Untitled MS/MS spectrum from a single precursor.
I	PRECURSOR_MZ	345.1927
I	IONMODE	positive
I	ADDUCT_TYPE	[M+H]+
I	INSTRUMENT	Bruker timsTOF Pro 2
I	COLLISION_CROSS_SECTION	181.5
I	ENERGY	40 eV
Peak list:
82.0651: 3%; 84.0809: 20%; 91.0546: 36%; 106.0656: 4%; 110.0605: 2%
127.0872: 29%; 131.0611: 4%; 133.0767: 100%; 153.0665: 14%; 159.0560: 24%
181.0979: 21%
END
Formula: C18H24N4O3
Smiles: COCCC(=O)N1CCC(Nc2nc(-c3ccc(C)cc3)no2)CC1
